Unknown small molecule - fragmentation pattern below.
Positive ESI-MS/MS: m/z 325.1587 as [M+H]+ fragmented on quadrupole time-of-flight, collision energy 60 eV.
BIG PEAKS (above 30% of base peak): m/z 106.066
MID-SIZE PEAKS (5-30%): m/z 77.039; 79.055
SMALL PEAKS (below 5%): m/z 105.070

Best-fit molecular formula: C16H24N2O3S
Structure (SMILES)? C=CCNS(=O)(=O)Cc1ccc(NC(=O)CC(C)(C)C)cc1
